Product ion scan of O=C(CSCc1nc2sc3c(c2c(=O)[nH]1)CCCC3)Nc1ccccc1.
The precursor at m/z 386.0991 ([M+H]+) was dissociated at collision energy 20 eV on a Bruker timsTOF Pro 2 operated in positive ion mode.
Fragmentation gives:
106.065 → 9 / 180.048 → 92 / 208.043 → 95 / 210.040 → 8 / 265.047 → 100 / 267.043 → 12 / 293.041 → 27 / 386.100 → 38
CCS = 195.2
